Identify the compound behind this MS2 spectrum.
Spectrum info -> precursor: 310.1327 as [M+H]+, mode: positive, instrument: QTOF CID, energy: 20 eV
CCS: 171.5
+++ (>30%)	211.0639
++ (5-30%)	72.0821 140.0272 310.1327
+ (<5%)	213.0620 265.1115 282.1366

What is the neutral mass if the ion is [M+H]+? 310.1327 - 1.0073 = 309.1254 Da.
formula_candidates=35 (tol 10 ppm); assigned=C15H20ClN3O2; error=+3.3 ppm; rdbe=7
Consistent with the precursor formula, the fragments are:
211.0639 C10H12ClN2O+, loss of C5H9NO
140.0272 C7H7ClN+, loss of C8H14N2O2
72.0821 C4H10N+, loss of C11H11ClN2O2; valine immonium
Which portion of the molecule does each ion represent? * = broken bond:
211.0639 *NC1CCN(c2ccccc2Cl)C1=O
140.0272 *CN(*)c1ccccc1Cl
72.0821 *C(N)C(C)C
What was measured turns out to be CC(C)C(N)C(=O)NC1CCN(c2ccccc2Cl)C1=O, i.e. C15H20ClN3O2.
